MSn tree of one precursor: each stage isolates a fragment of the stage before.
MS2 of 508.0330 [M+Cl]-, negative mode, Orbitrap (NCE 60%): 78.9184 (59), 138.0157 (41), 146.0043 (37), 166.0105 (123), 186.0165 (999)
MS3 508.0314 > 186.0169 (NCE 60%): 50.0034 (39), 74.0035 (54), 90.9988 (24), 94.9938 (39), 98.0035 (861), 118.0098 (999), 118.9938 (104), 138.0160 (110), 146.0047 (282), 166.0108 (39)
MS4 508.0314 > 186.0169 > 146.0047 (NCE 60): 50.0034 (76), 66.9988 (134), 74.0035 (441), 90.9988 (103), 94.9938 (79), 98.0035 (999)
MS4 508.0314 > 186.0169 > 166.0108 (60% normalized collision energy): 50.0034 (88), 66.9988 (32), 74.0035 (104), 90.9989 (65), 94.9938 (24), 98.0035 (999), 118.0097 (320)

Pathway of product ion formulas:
C20H13ClF6N3O2S- -(C12H10ClF3N2OS)-> C8H3F3NO- -(F2H2)-> C8HFNO-
C20H13ClF6N3O2S- -(C12H10ClF3N2OS)-> C8H3F3NO- -(FH)-> C8H2F2NO-
{"formula": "C20H13F6N3O2S", "class": "Benzene and substituted derivatives / Benzoic acids and derivatives", "smiles": "CC(C#N)(COc1cc(C#N)ccc1C(F)(F)F)NC(=O)c1ccc(SC(F)(F)F)cc1", "name": "Monepantel"}
